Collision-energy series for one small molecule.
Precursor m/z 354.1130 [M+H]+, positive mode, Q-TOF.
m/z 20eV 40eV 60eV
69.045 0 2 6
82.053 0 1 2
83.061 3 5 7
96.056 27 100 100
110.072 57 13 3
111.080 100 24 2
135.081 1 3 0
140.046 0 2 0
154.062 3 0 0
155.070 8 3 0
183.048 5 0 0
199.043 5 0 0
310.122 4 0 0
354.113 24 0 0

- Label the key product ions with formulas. 110.072 C5H8N3+; 96.056 C4H6N3+
- Assigned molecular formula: C15H19N3O5S
- Structure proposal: COc1cc(C)c(S(=O)(=O)NC(C(=O)O)c2ccnn2C)cc1C
